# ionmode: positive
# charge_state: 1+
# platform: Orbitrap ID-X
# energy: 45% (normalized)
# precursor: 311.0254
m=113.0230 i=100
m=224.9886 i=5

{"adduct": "[M+H]+", "candidate_formulas": "C7H10ClF3N2O6 (+0.6 ppm), C13H11ClN2O3S (+0.8 ppm), C10H18Cl2F2S2 (-4.5 ppm), C9H9F2N2O6P (+4.8 ppm); 51 CHNOPSFCl formulas within 5 ppm", "formula": "C13H11ClN2O3S", "precursor_ion": "C13H12ClN2O3S+", "rdbe": "9", "groups": "amide; benzene ring; thiazole; aryl chloride", "smiles": "O=C(Nc1nc2c(C)ccc(Cl)c2s1)C1=COCCO1"}
